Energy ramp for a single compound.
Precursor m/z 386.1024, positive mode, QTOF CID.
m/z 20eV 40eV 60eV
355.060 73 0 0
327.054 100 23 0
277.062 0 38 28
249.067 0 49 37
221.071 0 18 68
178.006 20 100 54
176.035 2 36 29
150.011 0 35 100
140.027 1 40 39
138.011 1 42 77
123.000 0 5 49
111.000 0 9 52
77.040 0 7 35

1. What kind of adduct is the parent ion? [M+H]+
2. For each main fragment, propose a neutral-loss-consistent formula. 355.060 C17H12ClN4O3+; 176.035 C9H6NO3+; 111.000 C6H4Cl+; 77.040 C6H5+
3. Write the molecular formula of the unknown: C18H16ClN5O3
4. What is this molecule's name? 1-(2-chlorophenyl)-N-[2-methoxy-5-(methylcarbamoyl)phenyl]-1H-1,2,3-triazole-4-carboxamide
5. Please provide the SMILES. CNC(=O)c1ccc(OC)c(NC(=O)c2cn(-c3ccccc3Cl)nn2)c1
